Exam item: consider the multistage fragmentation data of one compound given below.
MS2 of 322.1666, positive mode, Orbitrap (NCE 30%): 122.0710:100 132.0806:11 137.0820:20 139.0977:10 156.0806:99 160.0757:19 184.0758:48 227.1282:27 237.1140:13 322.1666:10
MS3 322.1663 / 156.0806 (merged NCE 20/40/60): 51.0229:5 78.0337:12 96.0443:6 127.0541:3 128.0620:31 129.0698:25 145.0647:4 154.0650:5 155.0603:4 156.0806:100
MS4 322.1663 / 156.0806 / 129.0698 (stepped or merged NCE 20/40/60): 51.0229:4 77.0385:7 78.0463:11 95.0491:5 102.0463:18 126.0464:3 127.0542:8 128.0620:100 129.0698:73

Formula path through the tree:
C18H20N5O+, minus C7H10N4O gives C11H10N+, minus CHN gives C10H9+
Question: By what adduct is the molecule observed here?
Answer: [M+H]+
Question: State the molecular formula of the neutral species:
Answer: C18H19N5O
Question: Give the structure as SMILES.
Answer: c1cccn1C(C(=O)NCCNc1ncccn1)c1ccccc1
